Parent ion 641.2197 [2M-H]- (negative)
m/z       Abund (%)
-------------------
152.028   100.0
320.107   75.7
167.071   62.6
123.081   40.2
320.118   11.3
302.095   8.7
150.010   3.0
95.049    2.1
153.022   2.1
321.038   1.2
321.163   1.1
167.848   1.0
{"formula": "C17H20ClNO3", "precursor_ion": "C34H39Cl2N2O6-", "smiles": "O=C(O)C1CCC(CC(=O)N2CCc3cc(Cl)ccc32)CC1", "instrument": "Bruker timsTOF Pro 2", "collision_energy": "60 eV", "ccs": "258.0"}
